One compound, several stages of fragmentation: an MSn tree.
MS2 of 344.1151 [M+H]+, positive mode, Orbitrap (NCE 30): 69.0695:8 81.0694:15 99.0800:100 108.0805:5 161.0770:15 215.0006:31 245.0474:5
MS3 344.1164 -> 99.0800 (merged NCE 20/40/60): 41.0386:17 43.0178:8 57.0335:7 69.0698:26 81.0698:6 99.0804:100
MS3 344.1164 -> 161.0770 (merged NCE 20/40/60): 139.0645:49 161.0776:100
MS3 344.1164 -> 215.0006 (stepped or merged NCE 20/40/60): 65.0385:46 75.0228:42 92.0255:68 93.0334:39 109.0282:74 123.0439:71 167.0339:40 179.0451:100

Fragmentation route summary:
C15H22NO6S+ -(C9H11NO5S)-> C6H11O+
C15H22NO6S+ -(C7H15NO)-> C8H7O5S+
- Best-fit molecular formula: C15H21NO6S
- Structural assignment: CN(CC1CCOCC1)S(=O)(=O)c1ccc(OCC(=O)O)cc1
